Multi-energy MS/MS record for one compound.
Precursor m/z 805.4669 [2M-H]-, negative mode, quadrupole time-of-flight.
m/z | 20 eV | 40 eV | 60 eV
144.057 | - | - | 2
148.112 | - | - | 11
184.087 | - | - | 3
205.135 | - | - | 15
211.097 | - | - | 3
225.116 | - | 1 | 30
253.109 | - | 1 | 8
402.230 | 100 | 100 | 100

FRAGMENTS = 402.230 C24H28N5O-; 225.116 C13H13N4-; 205.135 C12H17N2O-; 148.112 C10H14N-
FORMULA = C24H29N5O
SMILES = CCc1cccc(CC)c1NC(=O)CN1CCCC1c1nc(-c2ccccc2)n[nH]1
